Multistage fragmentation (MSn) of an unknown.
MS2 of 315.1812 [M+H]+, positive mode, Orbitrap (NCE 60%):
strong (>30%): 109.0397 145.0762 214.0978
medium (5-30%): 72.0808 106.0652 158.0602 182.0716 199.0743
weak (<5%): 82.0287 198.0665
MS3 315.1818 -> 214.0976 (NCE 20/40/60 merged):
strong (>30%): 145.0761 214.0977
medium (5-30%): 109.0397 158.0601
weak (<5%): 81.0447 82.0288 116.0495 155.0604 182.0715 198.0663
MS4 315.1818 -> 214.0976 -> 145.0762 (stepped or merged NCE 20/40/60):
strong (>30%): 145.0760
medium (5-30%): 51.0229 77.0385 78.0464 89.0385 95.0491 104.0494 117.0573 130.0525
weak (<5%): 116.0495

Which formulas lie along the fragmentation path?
C17H23N4O2+ -(C5H11NO)-> C12H12N3O+ -(C3H3NO)-> C9H9N2+
FORMULA	C17H22N4O2
SMILES	COc1ccnc(Nc2ccc(CN(C(C)=O)C(C)C)cc2)n1
NAME	N-({4-[(4-methoxypyrimidin-2-yl)amino]phenyl}methyl)-N-(propan-2-yl)acetamide
